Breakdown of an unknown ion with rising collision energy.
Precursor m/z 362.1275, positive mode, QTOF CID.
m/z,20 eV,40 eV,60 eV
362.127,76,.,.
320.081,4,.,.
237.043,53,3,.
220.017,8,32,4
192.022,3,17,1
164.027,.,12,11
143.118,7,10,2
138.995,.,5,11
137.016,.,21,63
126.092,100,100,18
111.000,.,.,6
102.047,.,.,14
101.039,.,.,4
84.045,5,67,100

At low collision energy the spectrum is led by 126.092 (C7H12NO+); at high energy, 84.045 (C4H6NO+) takes over.
Precursor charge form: [M+H]+. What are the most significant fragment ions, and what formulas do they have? 237.043 C11H10ClN2O2+; 220.017 C11H7ClNO2+; 192.022 C10H7ClNO+; 164.027 C9H7ClN+; 143.118 C7H15N2O+; 126.092 C7H12NO+; 84.045 C4H6NO+. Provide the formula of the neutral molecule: C18H20ClN3O3. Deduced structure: CC(C)N1CC(NC(=O)Cc2coc(-c3ccc(Cl)cc3)n2)CC1=O.
